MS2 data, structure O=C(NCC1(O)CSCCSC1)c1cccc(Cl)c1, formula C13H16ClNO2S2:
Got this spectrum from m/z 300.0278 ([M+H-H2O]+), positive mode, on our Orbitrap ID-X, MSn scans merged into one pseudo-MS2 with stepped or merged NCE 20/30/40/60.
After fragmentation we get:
44.979|23
61.011|23
75.023|34
85.011|21
99.026|23
116.983|25
138.995|38
145.014|100
